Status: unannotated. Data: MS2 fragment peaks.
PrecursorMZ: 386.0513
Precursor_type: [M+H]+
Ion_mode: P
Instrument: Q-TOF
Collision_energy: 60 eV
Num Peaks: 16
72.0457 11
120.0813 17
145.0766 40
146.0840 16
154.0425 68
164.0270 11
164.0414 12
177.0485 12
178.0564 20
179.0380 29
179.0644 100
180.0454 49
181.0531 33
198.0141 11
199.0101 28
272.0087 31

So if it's [M+H]+, the molecule itself is 386.0513 - 1.0073 = 385.0440 Da.
182 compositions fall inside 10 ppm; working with C14H16ClN5O2S2 (+1.6 ppm; RDBE 9).
Fragment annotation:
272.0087 C10H11ClN3S2+, loss of C4H6N2O2
154.0425 C8H9ClN+, loss of C6H8N4O2S2
120.0813 C8H10N+, loss of C6H7ClN4O2S2
72.0457 C3H6NO+, loss of C11H11ClN4OS2
Fragment-to-structure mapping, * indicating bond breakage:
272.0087 *Sc1nnc(Nc2c(C)cc(C)cc2Cl)s1
154.0425 *Nc1c(C)cc(C)cc1Cl
120.0813 *Nc1c(*)cc(C)cc1C
72.0457 *CCC(=O)N*
The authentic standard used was [3-({5-[(2-chloro-4,6-dimethylphenyl)amino]-1,3,4-thiadiazol-2-yl}sulfanyl)propanoyl]urea, C14H16ClN5O2S2, SMILES NC(=O)NC(=O)CCSc1nnc(Nc2c(C)cc(C)cc2Cl)s1.
